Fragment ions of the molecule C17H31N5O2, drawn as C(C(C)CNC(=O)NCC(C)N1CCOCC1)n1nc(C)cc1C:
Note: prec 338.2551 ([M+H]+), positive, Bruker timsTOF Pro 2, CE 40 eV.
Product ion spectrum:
LARGE (> 30 %)	151.1239 [C9H15N2+], 171.1137 [C8H15N2O2+], 194.1295 [C10H16N3O+], 128.1079 [C7H14NO+]
MEDIUM (5–30 %)	97.0766 [C5H9N2+], 88.0763 [C4H10NO+], 109.0765 [C6H9N2+], 127.0874 [C6H11N2O+]
SMALL (≤ 5 %)	168.1504 [C9H18N3+], 155.1189 [C8H15N2O+], 84.0448 [C4H6NO+]
Collision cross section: 182.8
